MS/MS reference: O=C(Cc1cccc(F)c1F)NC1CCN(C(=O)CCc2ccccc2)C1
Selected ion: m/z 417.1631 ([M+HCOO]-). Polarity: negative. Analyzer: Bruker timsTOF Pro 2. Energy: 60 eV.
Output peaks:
Minor [below 5%]: 149.0314, 219.0975 | Intermediate [5-30%]: 107.0297 [C7H4F-], 150.0340, 150.0386 | Dominant [above 30% of base peak]: 127.0366 [C7H5F2-]
Ion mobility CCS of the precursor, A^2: 200.7
